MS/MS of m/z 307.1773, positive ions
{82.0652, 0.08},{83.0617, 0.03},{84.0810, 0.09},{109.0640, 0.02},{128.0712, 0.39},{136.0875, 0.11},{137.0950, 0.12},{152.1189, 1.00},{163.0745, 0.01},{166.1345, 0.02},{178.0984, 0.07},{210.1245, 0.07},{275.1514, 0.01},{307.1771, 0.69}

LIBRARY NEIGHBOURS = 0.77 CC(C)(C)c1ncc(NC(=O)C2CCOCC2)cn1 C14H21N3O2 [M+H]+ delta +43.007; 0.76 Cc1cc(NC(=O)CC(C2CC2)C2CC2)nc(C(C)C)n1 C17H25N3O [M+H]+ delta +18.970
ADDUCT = [M+H]+
NEUTRAL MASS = 306.1692
CANDIDATE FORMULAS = C13H27N2O4P (-2.7 ppm), C15H22N4O3 (+2.7 ppm), C10H22F4N4O2 (+7.0 ppm), C10H20F2N8O (-9.1 ppm); 16 CHNOPSFCl formulas within 10 ppm
FORMULA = C15H22N4O3
FRAGMENTS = 152.1189 C8H14N3+; 136.0875 C7H10N3+; 128.0712 C6H10NO2+
SMILES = COC(=O)N1CCCC1C(=O)Nc1cc(C)nc(C(C)C)n1
NAME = methyl 2-{[6-methyl-2-(propan-2-yl)pyrimidin-4-yl]carbamoyl}pyrrolidine-1-carboxylate
INSTRUMENT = Bruker timsTOF Pro 2
COLLISION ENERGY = 20/40/60 eV combined
CCS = 177.1
